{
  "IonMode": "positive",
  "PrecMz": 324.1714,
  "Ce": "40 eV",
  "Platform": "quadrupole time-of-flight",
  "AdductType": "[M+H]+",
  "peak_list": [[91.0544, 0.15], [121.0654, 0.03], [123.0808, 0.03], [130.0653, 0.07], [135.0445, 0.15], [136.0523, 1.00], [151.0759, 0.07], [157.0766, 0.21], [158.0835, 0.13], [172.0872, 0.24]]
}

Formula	C19H21N3O2
Smiles	COc1cccc(CNCc2ccc(-n3ccnc3)cc2)c1OC
